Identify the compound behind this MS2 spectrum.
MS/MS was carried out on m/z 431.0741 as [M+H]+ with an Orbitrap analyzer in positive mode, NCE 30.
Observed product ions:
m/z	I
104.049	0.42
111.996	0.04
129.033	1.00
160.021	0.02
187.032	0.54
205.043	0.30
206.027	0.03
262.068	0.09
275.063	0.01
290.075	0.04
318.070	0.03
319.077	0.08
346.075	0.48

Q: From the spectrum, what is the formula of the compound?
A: C21H14N6OS2
Q: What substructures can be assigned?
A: benzene ring, pyrazole, thiazole
Q: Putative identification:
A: BTSA1
Q: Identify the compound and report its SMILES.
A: O=c1c(N=Nc2nccs2)c(-c2ccccc2)[nH]n1-c1nc(-c2ccccc2)cs1
